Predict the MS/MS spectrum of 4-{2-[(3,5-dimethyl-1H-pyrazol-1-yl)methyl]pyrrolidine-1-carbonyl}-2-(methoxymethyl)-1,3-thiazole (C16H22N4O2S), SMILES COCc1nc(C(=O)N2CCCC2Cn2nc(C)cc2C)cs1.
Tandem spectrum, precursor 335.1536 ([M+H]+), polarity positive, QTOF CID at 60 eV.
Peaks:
big peaks (above 30% of base peak) | 156.0119
mid-size peaks (5-30%) | 98.0060, 158.0090
small peaks (below 5%) | 124.9934, 208.0668, 239.0859
CCS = 181.7
